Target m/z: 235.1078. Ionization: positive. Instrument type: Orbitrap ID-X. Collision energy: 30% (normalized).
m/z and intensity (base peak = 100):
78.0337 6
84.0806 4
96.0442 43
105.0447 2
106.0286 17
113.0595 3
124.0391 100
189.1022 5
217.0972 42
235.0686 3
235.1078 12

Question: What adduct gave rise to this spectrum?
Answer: [M+H]+
Question: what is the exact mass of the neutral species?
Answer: 234.1004
Question: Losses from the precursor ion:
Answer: H2O (water) to 217.0972
Question: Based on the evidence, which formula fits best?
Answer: C12H14N2O3
Question: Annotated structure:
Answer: O=C(O)C1CCCN(C(=O)c2ccccn2)C1
